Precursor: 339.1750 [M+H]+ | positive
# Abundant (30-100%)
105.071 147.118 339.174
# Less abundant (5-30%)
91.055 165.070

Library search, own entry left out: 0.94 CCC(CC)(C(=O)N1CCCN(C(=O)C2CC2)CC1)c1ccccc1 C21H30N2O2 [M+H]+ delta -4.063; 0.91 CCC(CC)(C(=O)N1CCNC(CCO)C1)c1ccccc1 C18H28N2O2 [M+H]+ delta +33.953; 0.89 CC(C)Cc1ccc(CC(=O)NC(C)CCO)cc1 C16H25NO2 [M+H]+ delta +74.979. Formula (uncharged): C17H26N2O3S. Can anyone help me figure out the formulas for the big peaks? 147.118 C11H15+. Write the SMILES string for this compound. CCC(CC)(C(=O)N1CCC(NS(C)(=O)=O)C1)c1ccccc1. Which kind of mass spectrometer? Bruker timsTOF Pro 2. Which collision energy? 20 eV. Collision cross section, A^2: 175.5.
